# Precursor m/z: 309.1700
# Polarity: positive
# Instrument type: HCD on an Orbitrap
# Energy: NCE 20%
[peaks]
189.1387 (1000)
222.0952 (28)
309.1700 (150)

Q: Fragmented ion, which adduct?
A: [M+H]+
Q: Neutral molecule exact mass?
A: 308.1637
Q: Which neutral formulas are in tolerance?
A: C13H20F4N4 (+1.0 ppm), C15H26F2O2S (+1.8 ppm), C18H20N4O (-3.2 ppm), C10H22ClFN8 (-4.1 ppm); 13 CHNOPSFCl formulas within 5 ppm
Q: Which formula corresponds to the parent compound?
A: C18H20N4O
Q: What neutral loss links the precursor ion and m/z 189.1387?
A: C6H4N2O
Q: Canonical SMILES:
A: N#Cc1ccnc(OCC2CCN(Cc3cccnc3)CC2)c1
